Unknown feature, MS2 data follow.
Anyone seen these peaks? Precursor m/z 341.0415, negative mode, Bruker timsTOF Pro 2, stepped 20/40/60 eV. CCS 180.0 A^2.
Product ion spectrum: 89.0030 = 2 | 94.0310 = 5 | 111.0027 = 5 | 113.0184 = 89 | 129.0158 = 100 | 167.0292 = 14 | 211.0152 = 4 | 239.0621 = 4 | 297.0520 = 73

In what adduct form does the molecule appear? [M-H]-. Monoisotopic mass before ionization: 342.0486. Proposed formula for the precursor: C14H11F2N2O4S-. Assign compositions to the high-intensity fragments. 297.0520 C13H11F2N2O2S-, 129.0158 C6H3F2O-, 113.0184 C4H5N2S-, 111.0027 C4H3N2S-. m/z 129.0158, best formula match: C6H3F2O-. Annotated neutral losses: CO2 (carbon dioxide) to 297.0520. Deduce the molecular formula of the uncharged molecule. C14H12F2N2O4S. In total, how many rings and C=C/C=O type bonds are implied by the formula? 9. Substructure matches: carboxylic acid; amide; benzene ring; thiazole; aryl fluoride. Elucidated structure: CC(Oc1ccc(F)c(F)c1)C(=O)NCc1nc(C(=O)O)cs1.
